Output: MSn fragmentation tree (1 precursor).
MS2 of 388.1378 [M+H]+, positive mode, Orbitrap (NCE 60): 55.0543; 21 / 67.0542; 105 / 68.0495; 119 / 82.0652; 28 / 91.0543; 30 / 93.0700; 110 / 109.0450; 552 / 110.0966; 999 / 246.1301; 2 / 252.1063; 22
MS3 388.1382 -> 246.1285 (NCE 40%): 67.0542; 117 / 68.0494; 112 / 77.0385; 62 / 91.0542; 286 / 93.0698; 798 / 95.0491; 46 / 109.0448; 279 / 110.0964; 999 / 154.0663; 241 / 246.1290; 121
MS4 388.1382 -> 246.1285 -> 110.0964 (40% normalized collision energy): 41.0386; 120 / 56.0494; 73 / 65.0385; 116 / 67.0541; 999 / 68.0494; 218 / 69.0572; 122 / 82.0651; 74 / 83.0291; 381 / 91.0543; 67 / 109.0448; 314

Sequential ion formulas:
C21H23FNO3S+ -(C6H6O2S)-> C15H17FNO+ -(C8H5FO)-> C7H12N+
Formula	C21H22FNO3S
Smiles	O=C(Cc1ccc(F)cc1)N1C2CCC1CC(S(=O)(=O)c1ccccc1)C2
